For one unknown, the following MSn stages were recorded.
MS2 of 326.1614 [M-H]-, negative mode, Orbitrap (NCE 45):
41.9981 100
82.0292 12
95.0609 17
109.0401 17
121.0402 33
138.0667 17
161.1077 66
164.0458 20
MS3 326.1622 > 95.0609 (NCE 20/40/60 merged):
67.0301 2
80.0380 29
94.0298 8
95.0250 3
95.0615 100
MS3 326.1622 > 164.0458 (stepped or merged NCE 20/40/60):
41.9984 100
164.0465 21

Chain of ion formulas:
C17H20N5O2- -(C12H13N3O2)-> C5H7N2-
C17H20N5O2- -(C10H14N2)-> C7H6N3O2-
1. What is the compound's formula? C17H21N5O2
2. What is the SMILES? Cn1nccc1C12CCC(C1)C2C(=O)NCCc1cnc(=O)[nH]c1
